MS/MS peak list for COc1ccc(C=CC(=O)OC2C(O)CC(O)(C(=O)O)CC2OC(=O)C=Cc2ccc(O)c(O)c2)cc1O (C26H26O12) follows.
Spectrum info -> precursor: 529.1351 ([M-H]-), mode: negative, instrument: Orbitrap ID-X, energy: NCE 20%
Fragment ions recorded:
- MAJOR [> 30 %]: 367.1013 [C17H19O9-] / 173.0449 [C7H9O5-]
- MODERATE [5–30 %]: 335.0753 [C16H15O8-] / 529.1322 [C26H25O12-] / 179.0345 [C9H7O4-] / 193.0498 [C10H9O4-] / 353.0854 [C16H17O9-] / 161.0239 [C9H5O3-]
